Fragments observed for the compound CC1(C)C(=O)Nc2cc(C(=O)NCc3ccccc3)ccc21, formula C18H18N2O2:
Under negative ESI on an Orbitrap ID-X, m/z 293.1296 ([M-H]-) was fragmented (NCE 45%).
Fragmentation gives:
278.1074 <100%> [C17H14N2O2-] / 293.1310 <44%> [C18H17N2O2-] / 277.0997 <19%> [C17H13N2O2-] / 187.0519 <10%> [C10H7N2O2-] / 41.9984 <6%> [CNO-] / 160.0773 <6%> [C10H10NO-] / 144.0460 <4%> [C9H6NO-] / 159.0697 <4%> [C10H9NO-]
